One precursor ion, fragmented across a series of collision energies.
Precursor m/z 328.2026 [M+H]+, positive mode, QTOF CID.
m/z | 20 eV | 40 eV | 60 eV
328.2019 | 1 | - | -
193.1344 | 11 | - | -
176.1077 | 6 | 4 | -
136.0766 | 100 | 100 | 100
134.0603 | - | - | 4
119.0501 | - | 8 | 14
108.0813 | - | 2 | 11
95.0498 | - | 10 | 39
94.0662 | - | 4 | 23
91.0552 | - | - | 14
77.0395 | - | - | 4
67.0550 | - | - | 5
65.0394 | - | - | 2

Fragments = 193.1344 C11H17N2O+; 136.0766 C8H10NO+; 119.0501 C8H7O+; 108.0813 C7H10N+; 95.0498 C6H7O+; 94.0662 C6H8N+; 91.0552 C7H7+
Formula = C19H25N3O2
Smiles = CCCNC(=O)c1cccc(CNC2CCCc3oc(C)nc32)c1
